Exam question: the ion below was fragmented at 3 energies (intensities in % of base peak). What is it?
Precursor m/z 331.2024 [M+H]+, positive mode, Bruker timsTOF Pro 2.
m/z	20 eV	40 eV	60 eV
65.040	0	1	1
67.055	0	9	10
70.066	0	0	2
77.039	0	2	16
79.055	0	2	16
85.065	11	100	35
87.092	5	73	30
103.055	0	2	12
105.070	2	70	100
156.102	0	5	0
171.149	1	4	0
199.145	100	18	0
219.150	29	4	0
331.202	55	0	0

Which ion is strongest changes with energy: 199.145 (C10H19N2O2+) at the low end, 105.070 (C8H9+) at the high end.
Question: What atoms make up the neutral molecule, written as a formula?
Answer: C19H26N2O3
Question: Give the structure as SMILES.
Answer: Cc1ccc(CC(=O)N2CCN(C(=O)C3CCCCO3)CC2)cc1
Question: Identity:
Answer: 2-(4-methylphenyl)-1-[4-(oxane-2-carbonyl)piperazin-1-yl]ethan-1-one
